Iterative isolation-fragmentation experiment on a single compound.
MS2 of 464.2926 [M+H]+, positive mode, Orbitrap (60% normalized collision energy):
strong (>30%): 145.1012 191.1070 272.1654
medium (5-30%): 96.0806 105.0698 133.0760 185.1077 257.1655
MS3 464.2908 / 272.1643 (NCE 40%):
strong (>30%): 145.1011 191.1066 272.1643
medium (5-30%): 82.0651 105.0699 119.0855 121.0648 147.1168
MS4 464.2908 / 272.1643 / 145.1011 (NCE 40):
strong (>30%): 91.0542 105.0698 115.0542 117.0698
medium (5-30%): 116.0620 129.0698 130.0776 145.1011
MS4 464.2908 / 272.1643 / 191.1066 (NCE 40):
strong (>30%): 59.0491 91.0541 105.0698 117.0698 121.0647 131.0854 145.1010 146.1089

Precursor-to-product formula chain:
C28H38N3O3+, minus C11H16N2O gives C17H22NO2+, minus C6H9NO2 gives C11H13+
C28H38N3O3+, minus C11H16N2O gives C17H22NO2+, minus C5H7N gives C12H15O2+
Which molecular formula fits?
C28H37N3O3
What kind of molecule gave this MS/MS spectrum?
Organoheterocyclic compounds > Benzimidazoles
Library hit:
Bilastine
Candidate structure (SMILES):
CCOCCn1c(C2CCN(CCc3ccc(C(C)(C)C(=O)O)cc3)CC2)nc2ccccc21
